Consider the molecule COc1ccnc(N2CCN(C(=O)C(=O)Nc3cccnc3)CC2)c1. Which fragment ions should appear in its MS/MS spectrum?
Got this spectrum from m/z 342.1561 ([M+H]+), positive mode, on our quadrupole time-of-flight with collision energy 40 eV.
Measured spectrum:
220.111 / 5.8, 220.105 / 3.9, 204.113 / 2.4 [C11H14N3O+], 194.128 / 6.5 [C10H16N3O+], 178.097 / 4.8 [C9H12N3O+], 177.105 / 5.3, 151.087 / 32.2 [C8H11N2O+], 121.041 / 100.0 [C6H5N2O+]
CCS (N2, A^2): 182.1
